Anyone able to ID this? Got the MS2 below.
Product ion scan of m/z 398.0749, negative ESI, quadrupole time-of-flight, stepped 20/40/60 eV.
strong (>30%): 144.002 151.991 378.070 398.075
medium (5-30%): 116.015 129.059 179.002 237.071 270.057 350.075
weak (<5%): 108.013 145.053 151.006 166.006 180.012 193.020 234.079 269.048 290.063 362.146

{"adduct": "[M-H]-", "formula": "C17H19ClFN3O3S", "groups": "amide; aniline nitrogen; sulfonamide; benzene ring; aryl fluoride; aryl chloride", "smiles": "Cc1ccc(NCC(=O)Nc2ccc(Cl)cc2F)cc1S(=O)(=O)N(C)C"}
